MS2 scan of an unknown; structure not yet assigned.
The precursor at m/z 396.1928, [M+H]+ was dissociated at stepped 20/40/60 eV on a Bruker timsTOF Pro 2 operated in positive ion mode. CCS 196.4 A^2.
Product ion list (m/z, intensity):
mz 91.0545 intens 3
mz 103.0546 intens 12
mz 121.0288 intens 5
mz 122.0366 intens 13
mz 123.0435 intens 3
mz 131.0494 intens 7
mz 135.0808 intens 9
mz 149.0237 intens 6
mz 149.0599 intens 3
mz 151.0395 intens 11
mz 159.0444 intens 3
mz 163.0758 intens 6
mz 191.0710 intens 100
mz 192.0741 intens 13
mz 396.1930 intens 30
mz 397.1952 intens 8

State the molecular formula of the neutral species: C22H25N3O4. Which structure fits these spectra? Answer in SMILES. C=CCOc1ccc(C(=O)N2CCC(C(=O)Nc3ccccn3)CC2)cc1OC.
